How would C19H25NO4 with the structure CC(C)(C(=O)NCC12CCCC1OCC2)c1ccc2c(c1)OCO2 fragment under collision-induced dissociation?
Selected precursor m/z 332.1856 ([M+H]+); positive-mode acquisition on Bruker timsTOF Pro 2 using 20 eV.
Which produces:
+++ (over 30%): m/z 332.1861 [C19H26NO4+] 163.0759 [C10H11O2+]
++ (5 to 30%): m/z 220.0971 [C12H14NO3+] 208.0966 [C11H14NO3+]
Collision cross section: 179.1
